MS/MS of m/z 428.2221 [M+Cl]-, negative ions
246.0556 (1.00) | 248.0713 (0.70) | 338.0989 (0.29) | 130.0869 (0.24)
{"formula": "C23H31N5O", "instrument": "Orbitrap ID-X", "collision_energy": "NCE 30"}
